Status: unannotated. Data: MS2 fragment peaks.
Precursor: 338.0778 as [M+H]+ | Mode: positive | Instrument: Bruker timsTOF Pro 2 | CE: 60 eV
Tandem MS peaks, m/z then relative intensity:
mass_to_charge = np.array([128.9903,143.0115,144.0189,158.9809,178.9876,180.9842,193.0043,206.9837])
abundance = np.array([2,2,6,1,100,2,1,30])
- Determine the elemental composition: C14H15ClF3NO3
- Detected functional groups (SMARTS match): amide, alcohol, methoxy, benzene ring, pyrrolidine, trifluoromethyl, aryl chloride
- Any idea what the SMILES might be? COC1CC(CO)N(C(=O)c2ccc(C(F)(F)F)cc2Cl)C1
